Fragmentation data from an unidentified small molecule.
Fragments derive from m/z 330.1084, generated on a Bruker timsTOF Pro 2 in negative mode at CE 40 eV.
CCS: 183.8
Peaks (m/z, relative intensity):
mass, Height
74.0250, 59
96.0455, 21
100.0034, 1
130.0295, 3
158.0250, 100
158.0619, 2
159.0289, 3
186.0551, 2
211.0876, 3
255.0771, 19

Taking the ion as [M-H]-, the neutral mass is 330.1084 + 1.0073 = 331.1157 Da.
Of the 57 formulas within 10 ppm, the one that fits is C16H17N3O5 (-3.5 ppm, RDBE 10).
Explained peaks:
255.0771 C14H11N2O3-, loss of glycine (C2H5NO2)
158.0250 C9H4NO2-, loss of C7H12N2O3
96.0455 C5H6NO-, loss of C11H10N2O4
74.0250 C2H4NO2-, loss of C14H12N2O3; glycinate
Matched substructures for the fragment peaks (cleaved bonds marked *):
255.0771 *C(=O)Cc1ccc(NC(=O)c2oc(C)nc2C)cc1
158.0250 *C(=O)Cc1ccc(NC(*)=O)cc1
96.0455 *c1oc(C)nc1C
74.0250 *NCC(=O)O
On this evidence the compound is 2-{2-[4-(2,4-dimethyl-1,3-oxazole-5-amido)phenyl]acetamido}acetic acid (C16H17N3O5), SMILES Cc1nc(C)c(C(=O)Nc2ccc(CC(=O)NCC(=O)O)cc2)o1.
